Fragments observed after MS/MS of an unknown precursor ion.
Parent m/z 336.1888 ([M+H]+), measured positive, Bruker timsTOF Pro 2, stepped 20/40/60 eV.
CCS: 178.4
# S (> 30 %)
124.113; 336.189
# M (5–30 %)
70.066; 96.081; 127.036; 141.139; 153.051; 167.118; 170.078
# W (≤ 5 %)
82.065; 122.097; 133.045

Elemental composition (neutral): C18H23F2N3O. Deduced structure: O=C(NC1CCN(C2CC2)CC1)NC1CC1c1c(F)cccc1F.
